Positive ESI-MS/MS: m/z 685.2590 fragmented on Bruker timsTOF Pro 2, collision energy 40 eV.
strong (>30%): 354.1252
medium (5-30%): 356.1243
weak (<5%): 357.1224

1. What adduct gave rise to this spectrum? [2M+Na]+
2. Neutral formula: C17H21N3O2S
3. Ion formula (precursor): C34H42N6NaO4S2+
